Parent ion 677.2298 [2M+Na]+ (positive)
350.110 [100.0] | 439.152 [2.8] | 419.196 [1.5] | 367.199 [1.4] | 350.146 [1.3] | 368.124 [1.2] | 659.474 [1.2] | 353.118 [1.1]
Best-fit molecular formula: C15H16F3N3O2. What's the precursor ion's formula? C30H32F6N6NaO4+. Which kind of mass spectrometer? Bruker timsTOF Pro 2. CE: 20 eV. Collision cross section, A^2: 253.5.
